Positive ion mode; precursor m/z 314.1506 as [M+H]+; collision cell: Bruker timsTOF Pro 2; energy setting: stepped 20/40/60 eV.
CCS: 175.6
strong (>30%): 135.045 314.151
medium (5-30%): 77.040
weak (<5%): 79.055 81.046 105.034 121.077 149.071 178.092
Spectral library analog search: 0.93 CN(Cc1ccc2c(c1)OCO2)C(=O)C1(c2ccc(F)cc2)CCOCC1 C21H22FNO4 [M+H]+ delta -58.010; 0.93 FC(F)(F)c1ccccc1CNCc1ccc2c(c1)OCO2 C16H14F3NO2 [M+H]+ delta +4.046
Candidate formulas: C17H19N3O3 (+2.2 ppm), C9H24ClN7OS (-5.9 ppm), C10H24N3O6P (+9.7 ppm); 35 CHNOPSFCl formulas within 10 ppm
Give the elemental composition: C17H19N3O3
Can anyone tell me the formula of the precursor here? C17H20N3O3+
Product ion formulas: 135.045 C8H7O2+, 121.077 C7H9N2+, 105.034 C7H5O+, 79.055 C6H7+, 77.040 C6H5+
Any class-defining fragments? 135.045 = methylenedioxybenzyl or methoxybenzoyl; 77.040 = phenyl
Give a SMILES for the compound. CN(Cc1ccc2c(c1)OCO2)C(=O)C1CCc2cncn2C1
